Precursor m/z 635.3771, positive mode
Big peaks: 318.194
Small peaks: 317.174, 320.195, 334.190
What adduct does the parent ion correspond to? [2M+H]+
Which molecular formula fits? C16H23N5O2
Instrument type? Bruker timsTOF Pro 2
Which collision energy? 20 eV
Collision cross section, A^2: 237.3
